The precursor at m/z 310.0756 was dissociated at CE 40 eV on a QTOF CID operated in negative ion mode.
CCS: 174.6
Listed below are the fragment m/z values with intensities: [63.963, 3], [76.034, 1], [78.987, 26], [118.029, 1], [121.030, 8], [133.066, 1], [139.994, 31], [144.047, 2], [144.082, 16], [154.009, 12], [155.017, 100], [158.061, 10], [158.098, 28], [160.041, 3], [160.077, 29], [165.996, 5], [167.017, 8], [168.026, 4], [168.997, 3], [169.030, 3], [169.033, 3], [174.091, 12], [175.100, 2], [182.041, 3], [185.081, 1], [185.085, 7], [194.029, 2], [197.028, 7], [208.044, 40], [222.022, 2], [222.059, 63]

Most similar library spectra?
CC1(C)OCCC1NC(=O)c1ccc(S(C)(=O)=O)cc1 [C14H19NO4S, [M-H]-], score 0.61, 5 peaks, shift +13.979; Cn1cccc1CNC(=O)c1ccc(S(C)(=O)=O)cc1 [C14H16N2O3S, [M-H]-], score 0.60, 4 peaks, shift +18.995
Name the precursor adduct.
[M-H]-
Formulas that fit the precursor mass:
C14H17NO5S (+0.4 ppm), C16H14N3O2P (+1.6 ppm), C14H18ClN3OS (-9.8 ppm); 54 CHNOPSFCl formulas within 10 ppm
Identify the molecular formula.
C14H17NO5S
Assign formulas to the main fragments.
222.059 C11H12NO2S-, 208.044 C10H10NO2S-, 160.077 C10H10NO-, 155.017 C7H7O2S-, 139.994 C6H4O2S-
Which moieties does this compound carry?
carboxylic acid; amide; sulfone; benzene ring
Suggested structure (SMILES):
CC(C(=O)O)N(C(=O)c1ccc(S(C)(=O)=O)cc1)C1CC1
